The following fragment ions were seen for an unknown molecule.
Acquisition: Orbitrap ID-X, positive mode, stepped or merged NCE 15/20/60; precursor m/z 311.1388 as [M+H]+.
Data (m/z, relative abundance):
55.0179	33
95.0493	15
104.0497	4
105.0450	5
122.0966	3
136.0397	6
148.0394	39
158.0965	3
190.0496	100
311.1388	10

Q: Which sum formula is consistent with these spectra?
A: C18H18N2O3
Q: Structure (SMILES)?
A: Cc1cc(C)cc(NC(=O)CCn2c(=O)oc3ccccc32)c1
